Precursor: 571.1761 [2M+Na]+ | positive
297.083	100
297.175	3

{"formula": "C12H13F3N2O2", "rdbe": "6", "instrument": "Bruker timsTOF Pro 2", "collision_energy": "40 eV", "ccs": "227.1"}
